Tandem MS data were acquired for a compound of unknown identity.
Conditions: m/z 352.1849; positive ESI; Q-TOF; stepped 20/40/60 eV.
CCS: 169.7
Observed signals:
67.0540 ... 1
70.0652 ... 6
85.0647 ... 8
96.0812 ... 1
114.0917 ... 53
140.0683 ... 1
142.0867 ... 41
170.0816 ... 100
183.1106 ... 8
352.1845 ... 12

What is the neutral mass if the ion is [M+H]+? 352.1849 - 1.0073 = 351.1776 Da.
Of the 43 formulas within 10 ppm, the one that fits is C15H24F3N3O3 (+1.8 ppm, RDBE 4).
Key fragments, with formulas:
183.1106 C7H14F3N2+, loss of C8H11NO3
170.0816 C8H12NO3+, loss of C7H13F3N2
142.0867 C7H12NO2+, loss of C8H13F3N2O
114.0917 C6H12NO+, loss of C9H13F3N2O2
85.0647 C5H9O+, loss of C10H16F3N3O2
70.0652 C4H8N+, loss of C11H17F3N2O3
Annotated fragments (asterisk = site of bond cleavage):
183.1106 *N1CCCN(CC(F)(F)F)CC1
170.0816 *C(=O)CN1CCCCC(O)C1=O
142.0867 *CN1CCCCC(O)C1=O
85.0647 *CCCCC(*)O
Output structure O=C(CN1CCCCC(O)C1=O)N1CCCN(CC(F)(F)F)CC1, formula C15H24F3N3O3.
